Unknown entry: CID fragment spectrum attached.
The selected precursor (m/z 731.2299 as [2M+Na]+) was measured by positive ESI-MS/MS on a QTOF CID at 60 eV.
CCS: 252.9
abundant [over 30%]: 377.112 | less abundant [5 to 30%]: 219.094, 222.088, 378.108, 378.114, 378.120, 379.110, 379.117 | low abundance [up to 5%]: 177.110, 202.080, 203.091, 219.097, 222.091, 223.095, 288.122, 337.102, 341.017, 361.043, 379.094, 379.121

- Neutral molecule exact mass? 354.1214
- Give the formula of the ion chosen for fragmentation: C34H40F4N4NaO4S2+
- Elemental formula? C17H20F2N2O2S
- In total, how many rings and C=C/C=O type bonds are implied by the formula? 8
- What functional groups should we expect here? amide; thioether; benzene ring; piperidine
- Tentative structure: O=C(Nc1ccccc1SC(F)F)C1CCN(C(=O)C2CC2)CC1
